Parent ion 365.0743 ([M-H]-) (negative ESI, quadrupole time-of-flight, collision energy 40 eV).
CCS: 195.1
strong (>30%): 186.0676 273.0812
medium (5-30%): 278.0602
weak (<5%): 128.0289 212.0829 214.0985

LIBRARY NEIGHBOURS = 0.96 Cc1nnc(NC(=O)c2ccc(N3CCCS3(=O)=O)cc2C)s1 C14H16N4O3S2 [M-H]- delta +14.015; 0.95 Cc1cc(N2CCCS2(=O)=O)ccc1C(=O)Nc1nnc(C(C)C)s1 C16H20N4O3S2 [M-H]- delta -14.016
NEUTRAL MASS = 366.0820
FORMULA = C15H18N4O3S2
SMILES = CCc1nnc(NC(=O)c2ccc(N3CCCS3(=O)=O)cc2C)s1
